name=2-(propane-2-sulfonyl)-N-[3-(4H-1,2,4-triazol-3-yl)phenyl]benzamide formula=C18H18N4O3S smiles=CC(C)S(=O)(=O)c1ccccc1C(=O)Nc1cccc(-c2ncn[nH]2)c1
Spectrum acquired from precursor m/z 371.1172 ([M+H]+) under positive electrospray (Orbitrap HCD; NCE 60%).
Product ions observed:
Abundant	168.9954 [C7H5O3S+]
Less abundant	97.0104 [C5H5S+], 104.0254, 113.0053 [C5H5OS+], 141.0004 [C6H5O2S+]
Low abundance	85.0104, 105.0332 [C7H5O+], 121.0282, 125.0053 [C6H5OS+], 151.9926 [C7H4O2S+]
